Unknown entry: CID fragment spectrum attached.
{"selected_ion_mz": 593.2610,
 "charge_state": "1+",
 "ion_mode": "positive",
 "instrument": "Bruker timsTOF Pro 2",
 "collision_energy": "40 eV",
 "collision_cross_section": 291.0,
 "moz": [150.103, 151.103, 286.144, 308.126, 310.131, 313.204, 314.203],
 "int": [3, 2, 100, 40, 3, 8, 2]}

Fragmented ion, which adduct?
[2M+Na]+
So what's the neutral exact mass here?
285.1365
For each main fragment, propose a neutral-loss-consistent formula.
308.126 C17H19NNaO3+
Identify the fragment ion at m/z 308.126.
C17H19NNaO3+
Formula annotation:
C17H19NO3
Structural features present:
carboxylic acid; tertiary amine; benzene ring; piperidine; furan
Putative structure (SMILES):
o1ccc(CN2CCC(c3ccccc3)CC2)c1C(=O)O
